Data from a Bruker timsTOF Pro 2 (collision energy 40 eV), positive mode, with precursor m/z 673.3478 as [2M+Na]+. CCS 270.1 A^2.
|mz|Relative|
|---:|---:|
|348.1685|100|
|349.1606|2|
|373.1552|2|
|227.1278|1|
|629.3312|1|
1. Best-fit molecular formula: C19H23N3O2
2. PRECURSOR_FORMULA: C38H46N6NaO4+
3. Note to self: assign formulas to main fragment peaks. 348.1685 C19H23N3NaO2+
